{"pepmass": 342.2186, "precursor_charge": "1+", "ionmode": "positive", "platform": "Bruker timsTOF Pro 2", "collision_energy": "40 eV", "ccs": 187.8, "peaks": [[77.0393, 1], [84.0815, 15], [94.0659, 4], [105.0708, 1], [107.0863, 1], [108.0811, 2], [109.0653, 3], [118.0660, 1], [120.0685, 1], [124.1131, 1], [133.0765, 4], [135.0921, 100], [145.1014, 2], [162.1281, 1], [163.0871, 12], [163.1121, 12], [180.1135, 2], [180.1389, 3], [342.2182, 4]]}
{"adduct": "[M+H]+", "formula": "C20H27N3O2", "fragments": "163.1121 C11H15O+, 135.0921 C8H11N2+, 84.0815 C5H10N+", "diagnostic_ions": "84.0815 = tetrahydropyridinium (piperidine type)", "smiles": "CCc1ccc(C2CCCCN2C(=O)C2CCc3cnn(C)c3C2)o1"}
